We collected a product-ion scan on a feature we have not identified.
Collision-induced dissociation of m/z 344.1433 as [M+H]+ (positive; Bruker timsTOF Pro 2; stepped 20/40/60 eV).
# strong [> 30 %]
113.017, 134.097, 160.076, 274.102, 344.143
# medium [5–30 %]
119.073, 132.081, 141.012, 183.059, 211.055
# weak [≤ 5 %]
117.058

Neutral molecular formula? C18H21N3O2S. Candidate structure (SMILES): C1CN(C(=O)Cc2csc(NC(=O)C(C)C)n2)c2cccc(C)c21. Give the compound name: 2-methyl-N-{4-[2-(4-methyl-2,3-dihydro-1H-indol-1-yl)-2-oxoethyl]-1,3-thiazol-2-yl}propanamide.
